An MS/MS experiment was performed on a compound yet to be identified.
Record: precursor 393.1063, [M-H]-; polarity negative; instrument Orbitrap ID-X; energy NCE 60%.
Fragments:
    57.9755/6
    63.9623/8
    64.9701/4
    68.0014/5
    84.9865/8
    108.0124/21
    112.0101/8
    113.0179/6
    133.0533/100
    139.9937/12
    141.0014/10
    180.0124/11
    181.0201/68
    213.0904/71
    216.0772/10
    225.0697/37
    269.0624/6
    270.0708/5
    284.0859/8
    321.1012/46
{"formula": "C17H22N4O3S2", "groups": "amide; aniline nitrogen; sulfonamide; benzene ring; pyrrolidine; thiazole", "smiles": "Cc1cnc(NC(=O)c2cc(S(=O)(=O)N(C)C)ccc2N2CCCC2)s1"}
